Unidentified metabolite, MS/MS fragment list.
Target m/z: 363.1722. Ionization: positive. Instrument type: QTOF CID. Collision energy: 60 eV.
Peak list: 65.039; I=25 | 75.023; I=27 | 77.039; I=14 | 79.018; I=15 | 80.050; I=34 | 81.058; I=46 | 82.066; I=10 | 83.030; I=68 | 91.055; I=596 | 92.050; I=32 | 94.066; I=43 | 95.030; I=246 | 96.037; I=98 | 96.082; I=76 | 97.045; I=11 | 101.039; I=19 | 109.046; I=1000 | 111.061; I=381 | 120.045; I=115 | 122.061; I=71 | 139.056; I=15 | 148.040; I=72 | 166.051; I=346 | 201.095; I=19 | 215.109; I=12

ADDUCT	[M+H]+
FRAGMENTS	111.061 C7H8F+, 109.046 C7H6F+, 96.037 C6H5F+, 95.030 C6H4F+, 91.055 C7H7+
FORMULA	C19H23FN2O4
GROUPS	ester; amide; alcohol; benzene ring; aryl fluoride
SMILES	Cc1[nH]c(C(=O)NCc2ccc(CO)c(F)c2)c(C)c1C(=O)OC(C)C
